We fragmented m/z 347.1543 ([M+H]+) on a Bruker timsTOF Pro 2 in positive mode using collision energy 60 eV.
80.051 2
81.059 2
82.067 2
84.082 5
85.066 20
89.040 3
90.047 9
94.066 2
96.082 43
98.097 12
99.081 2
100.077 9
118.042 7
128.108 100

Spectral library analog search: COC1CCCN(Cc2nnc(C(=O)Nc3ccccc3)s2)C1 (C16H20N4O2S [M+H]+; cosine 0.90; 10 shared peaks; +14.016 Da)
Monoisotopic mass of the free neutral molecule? 346.1463
Chemical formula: C17H22N4O2S
Q: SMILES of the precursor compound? COC1CCCN(Cc2nnc(C(=O)Nc3ccc(C)cc3)s2)C1
